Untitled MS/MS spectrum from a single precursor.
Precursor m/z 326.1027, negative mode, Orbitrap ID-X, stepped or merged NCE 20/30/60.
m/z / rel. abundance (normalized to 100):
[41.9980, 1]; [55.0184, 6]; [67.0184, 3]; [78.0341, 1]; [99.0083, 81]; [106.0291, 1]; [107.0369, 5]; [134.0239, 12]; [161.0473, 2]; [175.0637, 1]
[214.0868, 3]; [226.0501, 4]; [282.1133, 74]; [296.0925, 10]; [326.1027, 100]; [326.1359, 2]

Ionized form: [M-H]-. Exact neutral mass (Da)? 327.1107. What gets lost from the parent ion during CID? CO2 (carbon dioxide) to 282.1133. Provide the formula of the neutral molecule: C18H17NO5. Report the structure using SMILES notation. COc1ccccc1Oc1ccc(N2CC(C(=O)O)CC2=O)cc1.
